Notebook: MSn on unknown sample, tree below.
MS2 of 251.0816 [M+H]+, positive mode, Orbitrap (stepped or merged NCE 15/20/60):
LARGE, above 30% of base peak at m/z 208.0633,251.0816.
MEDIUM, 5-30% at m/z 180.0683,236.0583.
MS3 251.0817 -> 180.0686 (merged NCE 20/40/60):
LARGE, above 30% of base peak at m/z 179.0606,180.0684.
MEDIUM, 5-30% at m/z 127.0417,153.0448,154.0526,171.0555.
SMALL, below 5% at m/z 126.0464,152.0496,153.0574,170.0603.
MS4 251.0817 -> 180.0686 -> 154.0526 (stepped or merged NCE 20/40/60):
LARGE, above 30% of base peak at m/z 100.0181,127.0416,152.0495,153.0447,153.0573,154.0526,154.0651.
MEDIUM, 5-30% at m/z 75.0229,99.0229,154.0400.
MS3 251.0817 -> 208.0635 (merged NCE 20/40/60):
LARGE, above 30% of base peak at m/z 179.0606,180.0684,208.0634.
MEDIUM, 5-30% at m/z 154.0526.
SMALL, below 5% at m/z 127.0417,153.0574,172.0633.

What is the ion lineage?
C15H11N2O2+ -(C2H3O)-> C13H8N2O+
formula	C15H10N2O2
class	Alkaloids and derivatives / Indolonaphthyridine alkaloids
smiles	COc1ccc2c3ccnc4ccc(=O)n(c2c1)c43
name	9-Methoxycanthin-6-one
